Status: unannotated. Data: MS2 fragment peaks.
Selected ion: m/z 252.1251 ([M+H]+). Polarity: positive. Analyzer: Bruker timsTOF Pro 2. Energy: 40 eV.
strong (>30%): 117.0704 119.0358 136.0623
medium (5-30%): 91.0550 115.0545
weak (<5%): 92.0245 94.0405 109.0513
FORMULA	C14H13N5
GROUPS	aniline nitrogen; benzene ring; imidazole; pyrimidine
SMILES	c1ccc2c(c1)CCC2Nc1ncnc2nc[nH]c12
